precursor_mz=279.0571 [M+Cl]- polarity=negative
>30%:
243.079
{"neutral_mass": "244.0873", "formula": "C11H9FN6", "precursor_ion": "C11H9ClFN6-", "fragments": "243.079 C11H8FN6-", "neutral_losses": "ClH (hydrogen chloride) to 243.079", "class": "Pyrazolopyrimidines / Pyrazolo3,4-dpyrimidines", "smiles": "c1nc(N)c2c(Nc3ccc(F)cc3)[nH]nc2n1", "instrument": "Orbitrap ID-X", "collision_energy": "20% (normalized)"}
